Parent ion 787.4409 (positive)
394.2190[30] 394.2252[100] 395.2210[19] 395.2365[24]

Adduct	[2M+H]+
Formula	C22H27N5O2
Fragments	394.2252 C22H28N5O2+
Instrument	Bruker timsTOF Pro 2
Collision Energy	20 eV
Ccs	277.1
